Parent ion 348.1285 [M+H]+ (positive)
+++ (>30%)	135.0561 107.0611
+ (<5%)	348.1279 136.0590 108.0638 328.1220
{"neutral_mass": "347.1201", "formula": "C18H19ClFN3O", "precursor_ion": "C18H20ClFN3O+", "smiles": "O=C(CCc1ncccn1)N1CCC(F)(c2ccccc2Cl)CC1", "name": "1-[4-(2-chlorophenyl)-4-fluoropiperidin-1-yl]-3-(pyrimidin-2-yl)propan-1-one", "instrument": "Bruker timsTOF Pro 2", "collision_energy": "20/40/60 eV combined", "ccs": "179.1"}
